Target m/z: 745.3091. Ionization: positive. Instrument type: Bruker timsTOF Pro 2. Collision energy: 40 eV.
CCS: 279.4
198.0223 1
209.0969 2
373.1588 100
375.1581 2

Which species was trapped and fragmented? [2M+H]+
Which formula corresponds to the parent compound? C20H24N2O3S
Ion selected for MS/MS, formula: C40H49N4O6S2+
Enter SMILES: Cc1ccc(C2CC(C)N(C(=O)c3cc(C)ccc3S(N)(=O)=O)C2)cc1
